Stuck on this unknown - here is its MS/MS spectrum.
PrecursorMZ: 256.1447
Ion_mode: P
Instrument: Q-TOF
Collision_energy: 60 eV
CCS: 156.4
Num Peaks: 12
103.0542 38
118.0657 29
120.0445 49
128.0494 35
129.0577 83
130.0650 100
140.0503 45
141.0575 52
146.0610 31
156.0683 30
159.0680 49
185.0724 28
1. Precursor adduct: [M+H]+
2. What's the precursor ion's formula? C15H18N3O+
3. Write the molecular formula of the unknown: C15H17N3O
4. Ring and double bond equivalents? 9
5. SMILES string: CCC1CN(Cc2cncnc2)c2ccccc2O1
6. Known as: 2-ethyl-4-[(pyrimidin-5-yl)methyl]-3,4-dihydro-2H-1,4-benzoxazine
